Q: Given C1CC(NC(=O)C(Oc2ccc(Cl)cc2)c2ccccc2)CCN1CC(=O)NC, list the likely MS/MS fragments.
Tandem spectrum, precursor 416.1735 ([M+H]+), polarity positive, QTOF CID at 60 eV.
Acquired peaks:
70.066: 387 C4H8N+, 82.066: 175 C5H8N+, 84.082: 174 C5H10N+, 89.039: 158 C7H5+, 90.047: 566 C7H6+, 91.054: 433 C7H7+, 94.066: 747 C6H8N+, 96.082: 644 C6H10N+, 101.071: 97 C4H9N2O+, 111.093: 161 C6H11N2+, 113.108: 840 C6H13N2+, 118.042: 999, 153.071: 173 C12H9+, 153.103: 134 C8H13N2O+, 188.108: 246 C12H14NO+, 202.124: 85 C13H16NO+
